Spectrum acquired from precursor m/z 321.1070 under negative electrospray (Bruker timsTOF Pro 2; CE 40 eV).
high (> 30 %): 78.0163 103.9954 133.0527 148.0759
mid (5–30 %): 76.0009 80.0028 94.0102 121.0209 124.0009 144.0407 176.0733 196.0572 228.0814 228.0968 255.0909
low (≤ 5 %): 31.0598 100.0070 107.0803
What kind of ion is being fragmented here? [M+HCOO]-. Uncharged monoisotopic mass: 276.1086. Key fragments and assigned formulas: 148.0759 C9H10NO-, 124.0009 C3HF3NO-, 103.9954 C3F2NO-, 78.0163 C2H2F2N-, 76.0009 C2F2N-. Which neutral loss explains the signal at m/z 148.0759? C4H6F3NO3. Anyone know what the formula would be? C12H15F3N2O2. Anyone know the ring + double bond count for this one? 5. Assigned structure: COCc1ccccc1CNC(=O)NCC(F)(F)F. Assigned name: 1-{[2-(methoxymethyl)phenyl]methyl}-3-(2,2,2-trifluoroethyl)urea.
